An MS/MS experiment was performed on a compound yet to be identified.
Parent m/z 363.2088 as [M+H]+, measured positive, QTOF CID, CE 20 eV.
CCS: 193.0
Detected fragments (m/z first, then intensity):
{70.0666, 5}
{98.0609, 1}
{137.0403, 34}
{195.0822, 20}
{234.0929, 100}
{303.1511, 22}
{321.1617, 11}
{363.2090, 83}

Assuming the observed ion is [M+H]+, M is 363.2088 - 1.0073 = 362.2015 Da.
We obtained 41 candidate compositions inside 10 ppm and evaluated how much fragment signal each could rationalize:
C13H27FN8OS +0.7 ppm, 100%
C20H27FN2O3 +2.6 ppm, 100%
C12H26N8O5 -3.0 ppm, 100%
C23H26N2O2 +5.8 ppm, 100%
While C20H27FN2O3 and C12H26N8O5 explain an equal share of the peaks, the assignment goes to C20H27FN2O3 (+2.6 ppm, RDBE 8).
Working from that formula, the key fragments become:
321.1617 C17H22FN2O3+, loss of propene (C3H6)
303.1511 C17H20FN2O2+, loss of C3H8O
234.0929 C13H13FNO2+, loss of C7H15NO
195.0822 C11H12FO2+, loss of C9H16N2O
137.0403 C8H6FO+, loss of C12H22N2O2
70.0666 C4H8N+, loss of C16H20FNO3; pyrrolinium (proline/pyrrolidine immonium)
Rough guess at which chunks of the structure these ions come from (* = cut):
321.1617 *OCc1cc(C(=O)N2CCC(C(=O)N3CCCC3)C2)ccc1F
303.1511 *Cc1cc(C(=O)N2CCC(C(=O)N3CCCC3)C2)ccc1F
234.0929 *Cc1cc(C(=O)N2CCC(C(*)=O)C2)ccc1F
195.0822 *C(=O)c1ccc(F)c(COC(C)C)c1
Answer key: 1-{4-fluoro-3-[(propan-2-yloxy)methyl]benzoyl}-3-(pyrrolidine-1-carbonyl)pyrrolidine (C20H27FN2O3); SMILES c1(C(=O)N2CCC(C(=O)N3CCCC3)C2)ccc(F)c(COC(C)C)c1
